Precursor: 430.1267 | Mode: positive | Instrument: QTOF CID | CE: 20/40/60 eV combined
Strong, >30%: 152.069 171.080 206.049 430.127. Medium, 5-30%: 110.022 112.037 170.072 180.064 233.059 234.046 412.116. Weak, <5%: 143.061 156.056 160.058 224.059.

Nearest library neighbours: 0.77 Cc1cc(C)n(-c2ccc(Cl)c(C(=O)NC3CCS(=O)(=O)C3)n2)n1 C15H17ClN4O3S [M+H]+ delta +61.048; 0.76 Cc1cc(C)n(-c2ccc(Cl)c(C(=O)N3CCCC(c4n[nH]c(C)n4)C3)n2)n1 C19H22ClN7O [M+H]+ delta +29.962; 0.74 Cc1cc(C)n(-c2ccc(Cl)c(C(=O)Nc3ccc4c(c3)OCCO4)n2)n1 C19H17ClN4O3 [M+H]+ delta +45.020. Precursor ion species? [M+H]+. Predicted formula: C18H19ClF3N5O2. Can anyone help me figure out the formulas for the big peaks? 180.064 C7H9F3NO+; 170.072 C10H8N3+; 152.069 C6H9F3N+. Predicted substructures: amide; lactam; pyridine; pyrazole; trifluoromethyl; aryl chloride. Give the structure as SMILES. Cc1cc(C)n(-c2ccc(Cl)c(C(=O)NC3CCCN(CC(F)(F)F)C3=O)n2)n1.
